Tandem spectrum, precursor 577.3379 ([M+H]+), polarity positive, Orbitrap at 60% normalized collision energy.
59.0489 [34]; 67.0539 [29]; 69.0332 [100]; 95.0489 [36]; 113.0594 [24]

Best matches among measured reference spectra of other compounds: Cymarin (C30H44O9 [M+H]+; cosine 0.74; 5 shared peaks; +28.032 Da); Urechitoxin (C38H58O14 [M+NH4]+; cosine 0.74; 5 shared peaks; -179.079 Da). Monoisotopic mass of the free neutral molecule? 576.3298. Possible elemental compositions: C28H45ClN8O3 (+0.5 ppm), C32H48O9 (+1.4 ppm), C25H46ClFN8O4 (-1.4 ppm), C24H51F2N4O5PS (+3.5 ppm); 137 CHNOPSFCl formulas within 5 ppm. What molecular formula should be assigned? C32H48O9. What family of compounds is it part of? Lipids and lipid-like molecules > Steroids and steroid derivatives > Steroid lactones. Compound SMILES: COC1CC(OC2CCC3(C)C(CCC4C3CCC3(C)C(C5=CC(=O)OC5)C(OC(C)=O)CC43O)C2)OC(C)C1O. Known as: Oleandrin. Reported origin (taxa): Nerium oleander, Plumeria obtusa.
